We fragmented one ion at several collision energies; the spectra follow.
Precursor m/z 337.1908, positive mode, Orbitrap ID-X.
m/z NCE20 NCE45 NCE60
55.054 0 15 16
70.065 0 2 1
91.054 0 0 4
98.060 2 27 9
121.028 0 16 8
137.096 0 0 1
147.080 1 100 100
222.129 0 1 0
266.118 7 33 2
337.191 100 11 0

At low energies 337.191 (C21H25N2O2+) dominates the spectrum; 147.080 (C10H11O+) does so at high energies.
Q: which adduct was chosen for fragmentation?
[M+H]+
Peak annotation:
266.118 C17H16NO2+, 147.080 C10H11O+, 98.060 C5H8NO+, 55.054 C4H7+
Assigned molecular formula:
C21H24N2O2
Structure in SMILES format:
CC(C)c1ccc(C(=O)Nc2ccc(C(=O)N3CCCC3)cc2)cc1
